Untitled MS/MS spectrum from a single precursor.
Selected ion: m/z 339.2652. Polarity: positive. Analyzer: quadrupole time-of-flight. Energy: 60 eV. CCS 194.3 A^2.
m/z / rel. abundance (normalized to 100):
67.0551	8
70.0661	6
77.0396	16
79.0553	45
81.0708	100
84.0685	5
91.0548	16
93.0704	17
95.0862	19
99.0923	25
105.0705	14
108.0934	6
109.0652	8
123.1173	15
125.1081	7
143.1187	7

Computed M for [M+H]+: 339.2652 - 1.0073 = 338.2579
10 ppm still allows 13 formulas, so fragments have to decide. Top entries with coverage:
C19H34N2O3 +2.9 ppm, 100%
C17H31FN6 -4.4 ppm, 95%
C12H31FN8O2 +7.5 ppm, 35%
C14H32F2N6O -7.8 ppm, 35%
C24H34O -9.0 ppm, 84%
A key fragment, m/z 143.1187, matches C7H15N2O+ derived from C19H34N2O3 and has no counterpart in C17H31FN6.
Best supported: C19H34N2O3, mass error +2.9 ppm, RDBE 4.
What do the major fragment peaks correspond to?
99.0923 C5H11N2+, loss of C14H24O3
95.0862 C7H11+, loss of C12H24N2O3
93.0704 C7H9+, loss of C12H26N2O3
91.0548 C7H7+, loss of C12H28N2O3
81.0708 C6H9+, loss of C13H26N2O3
79.0553 C6H7+, loss of C13H28N2O3
77.0396 C6H5+, loss of C13H30N2O3
Parts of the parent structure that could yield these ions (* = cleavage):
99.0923 *CN1CCN(*)CC1
Everything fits OC(COCC)CN1CCN(C(=O)C2C(C=C(C)C)C2(C)C)CC1, a C19H34N2O3 molecule.
